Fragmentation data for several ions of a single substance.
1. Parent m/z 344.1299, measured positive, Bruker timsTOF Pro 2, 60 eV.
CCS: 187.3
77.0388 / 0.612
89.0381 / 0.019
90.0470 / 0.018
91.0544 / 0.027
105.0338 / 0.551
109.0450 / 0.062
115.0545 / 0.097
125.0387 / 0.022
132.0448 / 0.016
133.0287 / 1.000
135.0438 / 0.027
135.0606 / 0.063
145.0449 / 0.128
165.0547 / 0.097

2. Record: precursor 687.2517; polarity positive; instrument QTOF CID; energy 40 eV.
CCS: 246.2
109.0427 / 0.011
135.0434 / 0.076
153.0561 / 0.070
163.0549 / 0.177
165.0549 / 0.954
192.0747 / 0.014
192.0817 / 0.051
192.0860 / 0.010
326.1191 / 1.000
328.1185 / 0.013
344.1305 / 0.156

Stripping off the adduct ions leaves 343.1226 from 344.1299 as [M+H]+, 343.1222 from 687.2517 as [2M+H]+.
Q: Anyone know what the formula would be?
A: C19H18FNO4
Q: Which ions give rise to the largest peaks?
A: from the [M+H]+ precursor, 165.0547 C9H9O3+; 145.0449 C10H6F+; 133.0287 C8H5O2+; 105.0338 C7H5O+; 77.0388 C6H5+
Q: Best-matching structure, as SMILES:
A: c1cc(F)ccc1C1CC1C(=O)NCc1ccc(OC)c(C(=O)O)c1
